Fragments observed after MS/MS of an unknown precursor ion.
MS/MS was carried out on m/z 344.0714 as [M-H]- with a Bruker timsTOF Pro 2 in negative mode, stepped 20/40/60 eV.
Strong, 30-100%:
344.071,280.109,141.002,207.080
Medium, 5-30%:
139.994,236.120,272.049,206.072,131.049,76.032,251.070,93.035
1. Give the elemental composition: C16H15N3O4S
2. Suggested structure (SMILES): CCn1cc2ccc(NS(=O)(=O)c3ccc(C(=O)O)cc3)cc2n1
